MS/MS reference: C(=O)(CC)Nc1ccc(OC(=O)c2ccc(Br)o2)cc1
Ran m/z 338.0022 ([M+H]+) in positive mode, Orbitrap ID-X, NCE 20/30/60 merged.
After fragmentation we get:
66.010/46(C4H2O+)  116.933/100(C3H2Br+)  172.923/999(C5H2BrO2+)  259.083/21(C14H13NO4+)  281.976/51(C11H9BrNO3+)  338.002/551(C14H13BrNO4+)
